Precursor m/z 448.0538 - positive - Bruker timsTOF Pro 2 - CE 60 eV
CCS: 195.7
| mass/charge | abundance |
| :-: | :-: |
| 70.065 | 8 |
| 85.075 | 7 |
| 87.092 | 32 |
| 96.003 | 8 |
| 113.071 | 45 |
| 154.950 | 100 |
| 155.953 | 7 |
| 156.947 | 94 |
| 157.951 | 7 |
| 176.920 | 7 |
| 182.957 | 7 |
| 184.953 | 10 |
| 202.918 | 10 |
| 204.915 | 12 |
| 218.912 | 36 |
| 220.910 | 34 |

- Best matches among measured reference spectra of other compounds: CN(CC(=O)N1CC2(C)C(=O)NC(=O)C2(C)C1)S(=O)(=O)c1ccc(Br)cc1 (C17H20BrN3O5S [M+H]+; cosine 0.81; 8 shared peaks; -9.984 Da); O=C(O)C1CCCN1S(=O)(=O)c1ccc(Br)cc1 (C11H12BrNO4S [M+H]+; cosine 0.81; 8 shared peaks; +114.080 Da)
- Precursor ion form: [M+H]+
- Uncharged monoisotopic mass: 447.0464
- Candidate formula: C16H22BrN3O5S
- Give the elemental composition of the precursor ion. C16H23BrN3O5S+
- Proposed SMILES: CCOC(=O)N1CCN(C(=O)CCNS(=O)(=O)c2ccc(Br)cc2)CC1
